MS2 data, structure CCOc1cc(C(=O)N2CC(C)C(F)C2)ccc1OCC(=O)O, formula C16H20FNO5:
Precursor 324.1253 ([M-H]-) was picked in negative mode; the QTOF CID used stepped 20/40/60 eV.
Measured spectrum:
strong (>30%): 266.1208 [C14H17FNO3-] 237.0814 [C12H12FNO3-]
medium (5-30%): 218.0829 217.0750 [C12H11NO3-]
weak (<5%): 324.1262 [C16H19FNO5-] 216.0671 [C12H10NO3-] 202.0511 [C11H8NO3-] 108.0218 107.0138
